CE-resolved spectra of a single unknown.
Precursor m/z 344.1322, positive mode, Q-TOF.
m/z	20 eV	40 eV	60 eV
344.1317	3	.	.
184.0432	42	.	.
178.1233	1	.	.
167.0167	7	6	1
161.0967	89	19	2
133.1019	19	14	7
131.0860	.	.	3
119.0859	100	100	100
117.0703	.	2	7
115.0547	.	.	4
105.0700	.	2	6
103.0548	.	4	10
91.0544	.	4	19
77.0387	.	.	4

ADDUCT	[M+H]+
FORMULA	C19H21NO3S
SMILES	O=C(CCc1ccc(C)cc1C)NC1CS(=O)(=O)c2ccccc21
